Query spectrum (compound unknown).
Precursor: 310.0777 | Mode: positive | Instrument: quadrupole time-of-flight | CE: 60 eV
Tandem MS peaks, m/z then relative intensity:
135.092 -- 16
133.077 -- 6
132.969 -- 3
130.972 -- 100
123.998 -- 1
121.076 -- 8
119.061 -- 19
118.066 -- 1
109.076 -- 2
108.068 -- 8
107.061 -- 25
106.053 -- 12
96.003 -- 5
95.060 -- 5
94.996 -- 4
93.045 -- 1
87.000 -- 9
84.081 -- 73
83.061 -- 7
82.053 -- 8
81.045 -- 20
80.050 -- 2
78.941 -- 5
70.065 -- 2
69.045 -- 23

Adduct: [M+H]+
Neutral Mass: 309.0703
Precursor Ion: C14H17ClN3OS+
Fragments: 130.972 C5H4ClS+; 107.061 C6H7N2+; 84.081 C5H10N+; 81.045 C4H5N2+; 69.045 C3H5N2+
Formula: C14H16ClN3OS
Rdbe: 8
Smiles: O=C(Cc1ccc(Cl)s1)N1CCCCC1c1ncc[nH]1
